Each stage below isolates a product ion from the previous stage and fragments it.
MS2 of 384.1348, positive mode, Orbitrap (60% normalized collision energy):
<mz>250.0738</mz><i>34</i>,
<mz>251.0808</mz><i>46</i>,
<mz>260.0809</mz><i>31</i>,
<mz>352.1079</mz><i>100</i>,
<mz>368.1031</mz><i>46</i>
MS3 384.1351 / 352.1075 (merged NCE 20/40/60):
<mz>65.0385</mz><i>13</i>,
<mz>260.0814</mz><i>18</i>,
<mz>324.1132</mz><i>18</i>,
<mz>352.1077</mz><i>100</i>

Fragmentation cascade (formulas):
C23H18N3O3+, minus CH4O gives C22H14N3O2+
ADDUCT: [M+H]+
FORMULA: C23H17N3O3
SMILES: c1(OC)cccc(N=c2oc3cc(O)ccc3cc2-c2nc3ccccc3[nH]2)c1
